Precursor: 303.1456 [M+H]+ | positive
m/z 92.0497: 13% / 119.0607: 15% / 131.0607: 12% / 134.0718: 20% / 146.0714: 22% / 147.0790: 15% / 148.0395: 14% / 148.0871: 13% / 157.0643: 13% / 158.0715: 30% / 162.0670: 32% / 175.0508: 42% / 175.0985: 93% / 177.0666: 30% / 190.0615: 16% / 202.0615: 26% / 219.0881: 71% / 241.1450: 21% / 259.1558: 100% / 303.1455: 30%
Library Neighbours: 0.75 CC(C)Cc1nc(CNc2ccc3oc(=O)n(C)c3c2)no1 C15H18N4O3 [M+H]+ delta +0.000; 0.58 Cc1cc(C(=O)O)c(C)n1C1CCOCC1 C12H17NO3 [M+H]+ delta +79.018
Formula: C15H18N4O3
Fragments: 259.1558 C14H19N4O+, 219.0881 C10H11N4O2+, 175.0508 C9H7N2O2+
Smiles: CCCCc1nc(CNc2ccc3oc(=O)n(C)c3c2)no1
Instrument: Bruker timsTOF Pro 2
Collision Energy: stepped 20/40/60 eV
Ccs: 176.0
